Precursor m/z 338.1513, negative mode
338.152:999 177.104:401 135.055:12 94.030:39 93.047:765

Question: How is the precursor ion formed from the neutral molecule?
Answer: [M-H]-
Question: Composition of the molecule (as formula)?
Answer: C19H21N3O3
Question: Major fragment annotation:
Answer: 177.104 C10H13N2O-, 93.047 C5H5N2-
Question: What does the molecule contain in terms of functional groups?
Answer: amide; benzene ring; pyridine
Question: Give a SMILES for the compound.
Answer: CC(=O)Nc1ccc(C(=O)N(CC2CCCO2)c2ccncc2)cc1
Question: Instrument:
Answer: Bruker timsTOF Pro 2
Question: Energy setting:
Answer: stepped 20/40/60 eV
Question: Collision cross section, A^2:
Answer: 187.9
